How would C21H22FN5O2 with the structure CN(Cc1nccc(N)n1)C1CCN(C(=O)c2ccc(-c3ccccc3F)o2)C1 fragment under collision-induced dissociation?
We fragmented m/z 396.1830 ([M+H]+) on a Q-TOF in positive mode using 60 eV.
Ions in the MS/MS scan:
133.0455; I=100 = C9H6F+
189.0352; I=58 = C11H6FO2+
96.0559; I=13 = C4H6N3+
123.0671; I=7
137.0823; I=4 = C6H9N4+
109.0637; I=3
96.0454; I=3
78.0341; I=2 = C5H4N+
139.0983; I=2 = C6H11N4+
110.0721; I=2
